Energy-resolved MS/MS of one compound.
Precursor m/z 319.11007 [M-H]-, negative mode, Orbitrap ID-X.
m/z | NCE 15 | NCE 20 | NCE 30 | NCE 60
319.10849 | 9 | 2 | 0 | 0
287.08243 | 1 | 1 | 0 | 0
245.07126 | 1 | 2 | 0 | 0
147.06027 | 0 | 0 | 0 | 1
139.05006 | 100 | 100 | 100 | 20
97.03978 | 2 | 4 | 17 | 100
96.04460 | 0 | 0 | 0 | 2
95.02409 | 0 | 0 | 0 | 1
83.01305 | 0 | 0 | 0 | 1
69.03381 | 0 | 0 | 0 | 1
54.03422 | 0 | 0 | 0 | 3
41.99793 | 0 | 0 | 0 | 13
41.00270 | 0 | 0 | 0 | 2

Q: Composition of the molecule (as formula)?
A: C16H17FN2O4
Q: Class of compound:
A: Benzene and substituted derivatives / Halobenzenes
Q: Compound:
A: methyl 4-(3-fluorophenyl)-3,6-dihydroxy-6-methyl-4,5,6,7-tetrahydro-1H-indazole-5-carboxylate
Q: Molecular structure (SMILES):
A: COC(=O)C1C(c2cccc(F)c2)c2c([nH][nH]c2=O)CC1(C)O
